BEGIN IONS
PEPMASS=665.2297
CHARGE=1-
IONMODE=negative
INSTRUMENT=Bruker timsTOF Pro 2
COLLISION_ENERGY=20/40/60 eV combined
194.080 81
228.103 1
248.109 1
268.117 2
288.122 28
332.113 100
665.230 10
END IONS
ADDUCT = [2M-H]-
FORMULA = C15H18F3NO4
PRECURSOR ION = C30H35F6N2O8-
RDBE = 6
SMILES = c1c(CNC(=O)C2CCCC(C(F)(F)F)C2)oc(C(=O)O)c1C
